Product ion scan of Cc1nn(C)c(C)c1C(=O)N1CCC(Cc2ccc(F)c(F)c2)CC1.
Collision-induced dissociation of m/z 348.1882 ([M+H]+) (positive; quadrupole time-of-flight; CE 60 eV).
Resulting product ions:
101.020 6
107.030 4 C7H4F+
127.036 100 C7H5F2+
133.045 7 C9H6F+
137.071 36 C7H9N2O+
151.036 3 C9H5F2+
153.051 8 C9H7F2+
